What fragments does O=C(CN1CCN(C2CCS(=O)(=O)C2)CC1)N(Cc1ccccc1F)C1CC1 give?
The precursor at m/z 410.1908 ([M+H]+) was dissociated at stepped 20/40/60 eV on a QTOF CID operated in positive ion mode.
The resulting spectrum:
STRONG [above 30% of base peak]: 98.084,153.139,217.101,410.192
MEDIUM [5-30%]: 82.066,97.077
WEAK [below 5%]: 70.066,83.061,96.081,109.045,110.097,138.116,174.059,219.098
